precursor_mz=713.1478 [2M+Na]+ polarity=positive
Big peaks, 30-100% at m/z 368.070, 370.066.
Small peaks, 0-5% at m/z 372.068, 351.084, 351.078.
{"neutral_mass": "345.0802", "formula": "C15H20ClNO4S", "instrument": "Bruker timsTOF Pro 2", "collision_energy": "40 eV", "ccs": "242.8"}
